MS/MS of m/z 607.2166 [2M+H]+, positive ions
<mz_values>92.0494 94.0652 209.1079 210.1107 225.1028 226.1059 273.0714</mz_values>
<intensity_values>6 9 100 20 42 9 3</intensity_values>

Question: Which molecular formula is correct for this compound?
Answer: C15H17N3O2S
Question: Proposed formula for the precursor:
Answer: C30H35N6O4S2+
Question: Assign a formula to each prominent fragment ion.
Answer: 209.1079 C14H13N2+; 94.0652 C6H8N+; 92.0494 C6H6N+
Question: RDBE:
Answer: 9
Question: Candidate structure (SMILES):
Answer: CNS(=O)(=O)c1ccc2c(c1)CCN2Cc1cccnc1
Question: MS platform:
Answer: Bruker timsTOF Pro 2
Question: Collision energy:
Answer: 60 eV
Question: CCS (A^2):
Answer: 234.7
